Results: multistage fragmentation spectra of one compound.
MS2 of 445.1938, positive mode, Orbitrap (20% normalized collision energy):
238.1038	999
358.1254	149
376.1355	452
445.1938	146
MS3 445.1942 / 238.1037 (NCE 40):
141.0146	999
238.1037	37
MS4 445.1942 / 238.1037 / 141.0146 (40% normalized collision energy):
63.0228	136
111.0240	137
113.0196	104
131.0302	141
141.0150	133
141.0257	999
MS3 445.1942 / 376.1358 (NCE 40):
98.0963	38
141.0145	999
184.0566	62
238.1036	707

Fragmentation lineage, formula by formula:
C24H27F2N2O4+, minus C11H13NO3 gives C13H14F2NO+, minus C6H11N gives C7H3F2O+
adduct: [M+H]+
formula: C24H26F2N2O4
smiles: O=C(c1ccc(OCC2CCCN(C(=O)c3ccc(F)c(F)c3)C2)cc1)N1CCOCC1
name: 4-(4-{[1-(3,4-difluorobenzoyl)piperidin-3-yl]methoxy}benzoyl)morpholine
